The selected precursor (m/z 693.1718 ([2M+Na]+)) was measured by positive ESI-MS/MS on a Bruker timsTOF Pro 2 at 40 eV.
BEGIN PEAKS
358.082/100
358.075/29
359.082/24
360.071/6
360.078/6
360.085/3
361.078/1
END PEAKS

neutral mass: 335.0904
formula: C16H15F2N3OS
